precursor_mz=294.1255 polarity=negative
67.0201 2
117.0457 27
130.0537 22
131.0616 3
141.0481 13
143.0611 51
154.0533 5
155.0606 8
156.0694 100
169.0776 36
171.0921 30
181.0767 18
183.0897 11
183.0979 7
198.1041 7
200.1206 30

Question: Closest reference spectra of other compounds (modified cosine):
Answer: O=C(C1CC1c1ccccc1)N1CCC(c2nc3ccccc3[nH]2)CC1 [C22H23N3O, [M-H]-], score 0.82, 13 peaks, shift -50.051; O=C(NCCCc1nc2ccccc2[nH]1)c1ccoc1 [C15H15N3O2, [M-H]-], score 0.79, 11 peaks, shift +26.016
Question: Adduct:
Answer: [M-H]-
Question: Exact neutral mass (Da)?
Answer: 295.1321
Question: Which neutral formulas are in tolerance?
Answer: C17H17N3O2 (+2.4 ppm), C16H22ClNO2 (-3.8 ppm), C12H18ClN7 (+5.3 ppm), C12H23FNO4P (-7.1 ppm), C10H22FN5S2 (+9.2 ppm); 23 CHNOPSFCl formulas within 10 ppm
Question: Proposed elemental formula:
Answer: C17H17N3O2
Question: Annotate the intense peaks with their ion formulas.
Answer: 169.0776 C11H9N2-; 156.0694 C10H8N2-; 143.0611 C9H7N2-
Question: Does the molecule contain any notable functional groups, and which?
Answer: amide; benzene ring; piperidine; furan; imidazole
Question: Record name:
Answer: 2-[1-(furan-3-carbonyl)piperidin-4-yl]-1H-1,3-benzodiazole
Question: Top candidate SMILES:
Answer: n1c(C2CCN(C(=O)c3ccoc3)CC2)[nH]c2ccccc12
Question: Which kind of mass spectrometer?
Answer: Bruker timsTOF Pro 2
Question: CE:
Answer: 60 eV
Question: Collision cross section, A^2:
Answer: 174.3
